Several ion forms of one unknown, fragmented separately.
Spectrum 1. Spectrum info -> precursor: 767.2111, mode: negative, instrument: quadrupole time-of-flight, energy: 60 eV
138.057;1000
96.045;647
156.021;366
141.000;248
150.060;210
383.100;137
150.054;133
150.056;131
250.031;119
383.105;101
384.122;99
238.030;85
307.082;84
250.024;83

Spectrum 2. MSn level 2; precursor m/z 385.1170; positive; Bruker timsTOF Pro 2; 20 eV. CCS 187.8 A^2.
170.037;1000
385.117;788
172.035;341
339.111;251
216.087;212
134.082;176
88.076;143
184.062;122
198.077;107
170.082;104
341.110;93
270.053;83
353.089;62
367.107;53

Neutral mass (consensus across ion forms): 384.1092 from 767.2111 as [2M-H]-; 384.1097 from 385.1170 as [M+H]+
1. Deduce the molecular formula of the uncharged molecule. C17H21ClN2O6
2. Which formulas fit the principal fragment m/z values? from the [2M-H]- precursor, 150.056 C8H8NO2-; 138.057 C7H8NO2-; 96.045 C5H6NO-
3. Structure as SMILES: COCC(C)(NC(=O)C1CC(=O)N(c2cc(Cl)ccc2OC)C1)C(=O)O
